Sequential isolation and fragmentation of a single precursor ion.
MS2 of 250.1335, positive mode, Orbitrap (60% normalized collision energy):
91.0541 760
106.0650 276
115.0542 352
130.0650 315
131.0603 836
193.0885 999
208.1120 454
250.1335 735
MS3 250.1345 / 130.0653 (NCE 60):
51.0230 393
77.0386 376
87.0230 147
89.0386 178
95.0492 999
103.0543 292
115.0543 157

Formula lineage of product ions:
C16H16N3+, minus C7H8N2 gives C9H8N+
adduct	[M+H]+
formula	C16H15N3
name	epinastine
smiles	NC1=NCC2c3ccccc3Cc3ccccc3N12
